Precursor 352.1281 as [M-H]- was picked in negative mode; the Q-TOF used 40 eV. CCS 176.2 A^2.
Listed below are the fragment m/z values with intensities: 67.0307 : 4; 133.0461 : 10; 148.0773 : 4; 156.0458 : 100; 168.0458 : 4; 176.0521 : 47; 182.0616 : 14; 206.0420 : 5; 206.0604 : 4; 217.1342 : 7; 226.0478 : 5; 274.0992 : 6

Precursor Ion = C17H17F3N3O2-
Formula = C17H18F3N3O2
Groups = amide, alcohol, benzene ring, pyrazole, trifluoromethyl
Smiles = O=C(NC1CC(O)C1n1cccn1)c1ccccc1CCC(F)(F)F
Name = N-[(1S,2R,3R)-3-hydroxy-2-(1H-pyrazol-1-yl)cyclobutyl]-2-(3,3,3-trifluoropropyl)benzamide
